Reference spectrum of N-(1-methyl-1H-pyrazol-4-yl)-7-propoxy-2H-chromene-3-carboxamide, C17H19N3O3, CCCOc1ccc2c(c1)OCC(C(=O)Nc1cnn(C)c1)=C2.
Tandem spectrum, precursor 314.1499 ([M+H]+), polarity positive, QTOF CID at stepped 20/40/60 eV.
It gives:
+++ (30-100%): [147.0447 [C9H7O2+], 175.0397 [C10H7O3+], 217.0864 [C13H13O3+]]
++ (5-30%): [91.0551 [C7H7+], 124.0512 [C5H6N3O+], 131.0496 [C9H7O+], 162.0668 [C8H8N3O+], 314.1508 [C17H20N3O3+]]
+ (0-5%): [77.0395 [C6H5+], 103.0553 [C8H7+], 119.0498 [C8H7O+]]
Collision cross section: 189.5
